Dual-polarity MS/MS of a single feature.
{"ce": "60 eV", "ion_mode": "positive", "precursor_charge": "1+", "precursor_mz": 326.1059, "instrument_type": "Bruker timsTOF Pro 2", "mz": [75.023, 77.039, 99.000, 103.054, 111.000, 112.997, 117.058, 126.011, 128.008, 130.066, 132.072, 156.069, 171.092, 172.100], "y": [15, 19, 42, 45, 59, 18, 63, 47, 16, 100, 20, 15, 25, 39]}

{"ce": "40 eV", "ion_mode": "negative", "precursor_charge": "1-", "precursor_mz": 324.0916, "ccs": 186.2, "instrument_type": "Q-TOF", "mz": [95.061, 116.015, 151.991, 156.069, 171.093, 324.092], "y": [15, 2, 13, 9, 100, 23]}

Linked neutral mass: 325.0986 from 326.1059 as [M+H]+; 325.0989 from 324.0916 as [M-H]-
Question: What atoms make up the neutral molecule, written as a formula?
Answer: C18H16ClN3O
Question: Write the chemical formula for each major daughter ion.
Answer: from the [M-H]- precursor, 171.093 C11H11N2-; 156.069 C10H8N2-; 151.991 C7H3ClNO-; 95.061 C5H7N2-
Question: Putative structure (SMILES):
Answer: C(=O)(Nc1cccc(Cl)c1)c1ccc(-n2nc(C)cc2C)cc1
